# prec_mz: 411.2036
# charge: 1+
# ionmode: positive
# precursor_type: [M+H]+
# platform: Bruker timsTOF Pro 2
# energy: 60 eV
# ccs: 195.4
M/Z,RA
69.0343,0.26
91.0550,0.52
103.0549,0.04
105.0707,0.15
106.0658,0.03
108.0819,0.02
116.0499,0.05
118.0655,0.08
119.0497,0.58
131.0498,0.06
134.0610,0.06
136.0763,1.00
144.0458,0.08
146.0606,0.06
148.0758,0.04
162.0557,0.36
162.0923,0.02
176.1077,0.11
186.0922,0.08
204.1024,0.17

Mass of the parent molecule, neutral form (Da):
410.1954
Parent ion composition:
C22H27N4O4+
Note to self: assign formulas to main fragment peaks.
136.0763 C8H10NO+; 119.0497 C8H7O+; 91.0550 C7H7+
Ion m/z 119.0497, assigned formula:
C8H7O+
Neutral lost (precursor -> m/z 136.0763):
C14H17N3O3
Anything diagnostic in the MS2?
91.0550 = benzyl/tropylium
Which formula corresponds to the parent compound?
C22H26N4O4
Anyone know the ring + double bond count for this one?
12
Substructures:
amide; lactam; urea; benzene ring
Structural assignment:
c1cc2c(cc1C(C)NC(=O)NCc1ccc(CC(N)=O)cc1)OC(CC)C(=O)N2
Compound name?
2-{4-[({[1-(2-ethyl-3-oxo-3,4-dihydro-2H-1,4-benzoxazin-7-yl)ethyl]carbamoyl}amino)methyl]phenyl}acetamide
